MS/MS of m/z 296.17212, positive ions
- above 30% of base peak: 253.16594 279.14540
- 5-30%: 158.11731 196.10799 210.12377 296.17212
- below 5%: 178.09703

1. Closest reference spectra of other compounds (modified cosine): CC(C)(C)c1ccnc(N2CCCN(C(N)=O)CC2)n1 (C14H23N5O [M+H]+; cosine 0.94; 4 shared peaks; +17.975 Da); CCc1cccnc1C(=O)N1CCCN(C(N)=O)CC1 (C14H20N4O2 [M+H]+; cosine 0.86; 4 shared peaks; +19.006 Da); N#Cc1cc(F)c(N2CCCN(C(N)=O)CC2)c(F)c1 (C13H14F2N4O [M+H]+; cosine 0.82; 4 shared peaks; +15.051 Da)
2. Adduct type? [M+H]+
3. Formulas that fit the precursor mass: C13H21N5O3 (+1.4 ppm), C10H22FN5O4 (-2.5 ppm), C13H29NO2S2 (+3.0 ppm), C11H26N3O4P (-4.2 ppm); 7 CHNOPSFCl formulas within 5 ppm
4. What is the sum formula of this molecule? C13H21N5O3
5. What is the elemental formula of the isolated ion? C13H22N5O3+
6. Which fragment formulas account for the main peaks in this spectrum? 279.14540 C13H19N4O3+; 253.16594 C12H21N4O2+; 210.12377 C10H16N3O2+; 196.10799 C9H14N3O2+; 178.09703 C9H12N3O+
7. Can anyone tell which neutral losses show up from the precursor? H3N (ammonia) to 279.14540; CHNO (isocyanic acid) to 253.16594
8. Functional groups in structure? methoxy, urea, pyrimidine
9. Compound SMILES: COCc1nc(OC)cc(N2CCCN(C(N)=O)CC2)n1
10. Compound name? 4-[6-methoxy-2-(methoxymethyl)pyrimidin-4-yl]-1,4-diazepane-1-carboxamide
11. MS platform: Orbitrap ID-X
12. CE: 30% (normalized)
